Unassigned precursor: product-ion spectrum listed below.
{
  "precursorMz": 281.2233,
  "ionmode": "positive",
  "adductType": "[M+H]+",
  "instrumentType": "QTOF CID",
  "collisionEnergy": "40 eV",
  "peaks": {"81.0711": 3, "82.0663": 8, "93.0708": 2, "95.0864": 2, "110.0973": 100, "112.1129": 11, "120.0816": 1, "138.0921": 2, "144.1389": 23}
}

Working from [M+H]+: M = 281.2233 - 1.0073 = 280.2160 Da.
The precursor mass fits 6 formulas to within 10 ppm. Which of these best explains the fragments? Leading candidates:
C9H28N8S +0.9 ppm, 23%
C16H28N2O2 +3.4 ppm, 100%
C9H25FN8O +8.9 ppm, 23%
C11H26F2N6 -9.6 ppm, 23%
C16H28N2O2 is favoured by the fragmentation data (+3.4 ppm; RDBE 4).
Main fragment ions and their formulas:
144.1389 C8H18NO+, loss of C8H11NO
112.1129 C7H14N+, loss of C9H15NO2
110.0973 C7H12N+, loss of C9H17NO2
82.0663 C5H8N+, loss of C11H21NO2
81.0711 C6H9+, loss of C10H20N2O2
Proposed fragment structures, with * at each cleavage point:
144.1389 *N1CCC(CCOC)CC1
112.1129 *C12CCCC1NCC2
110.0973 *C12CCCC1NCC2
82.0663 *C1CCN(*)CC1
Formula C16H28N2O2 - structure COCCC1CCN(C(=O)C23CCCC2NCC3)CC1.
